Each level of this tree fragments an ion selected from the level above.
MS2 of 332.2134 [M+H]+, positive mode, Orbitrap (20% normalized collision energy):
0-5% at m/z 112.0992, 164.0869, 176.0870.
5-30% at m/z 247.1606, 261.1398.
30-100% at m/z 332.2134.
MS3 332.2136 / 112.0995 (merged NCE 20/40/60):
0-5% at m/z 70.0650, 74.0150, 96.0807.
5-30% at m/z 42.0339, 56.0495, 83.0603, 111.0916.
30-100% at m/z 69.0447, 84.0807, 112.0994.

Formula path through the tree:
C19H27FN3O+, minus C13H15FNO gives C6H12N2+
Q: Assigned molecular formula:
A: C19H26FN3O
Q: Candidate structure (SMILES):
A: c1(F)ccc(C(C(=O)NC2CC2)N2CCC(N3CCCC3)C2)cc1
